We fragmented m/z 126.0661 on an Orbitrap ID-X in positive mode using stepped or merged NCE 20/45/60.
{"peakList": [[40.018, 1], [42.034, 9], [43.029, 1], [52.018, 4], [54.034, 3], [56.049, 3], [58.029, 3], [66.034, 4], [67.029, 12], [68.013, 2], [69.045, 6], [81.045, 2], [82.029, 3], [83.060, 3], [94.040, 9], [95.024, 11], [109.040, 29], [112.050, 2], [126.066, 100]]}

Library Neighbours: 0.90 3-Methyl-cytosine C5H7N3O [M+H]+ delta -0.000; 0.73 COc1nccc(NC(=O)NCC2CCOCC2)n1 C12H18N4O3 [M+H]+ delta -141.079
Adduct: [M+H]+
Neutral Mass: 125.0589
Candidate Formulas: C5H7N3O (-0.7 ppm)
Formula: C5H7N3O
Neutral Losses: H3N (ammonia) to 109.040
Smiles: COc1nccc(N)n1
Name: 2-methoxypyrimidin-4-amine
